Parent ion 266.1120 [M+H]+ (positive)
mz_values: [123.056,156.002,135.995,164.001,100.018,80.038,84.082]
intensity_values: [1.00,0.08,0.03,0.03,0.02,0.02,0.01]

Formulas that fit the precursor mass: C10H14F3N3O2 (+3.4 ppm), C10H17F2N3OS (-5.0 ppm), C8H19N5OS2 (+6.1 ppm), C12H21ClFNS (-7.6 ppm); 14 CHNOPSFCl formulas within 10 ppm. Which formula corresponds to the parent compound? C10H14F3N3O2. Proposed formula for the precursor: C10H15F3N3O2+. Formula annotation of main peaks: 123.056 C6H7N2O+. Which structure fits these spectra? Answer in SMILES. Cc1cc(C(=O)NCC(C)(O)C(F)(F)F)nn1C. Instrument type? Bruker timsTOF Pro 2. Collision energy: 60 eV. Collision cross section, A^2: 153.1.
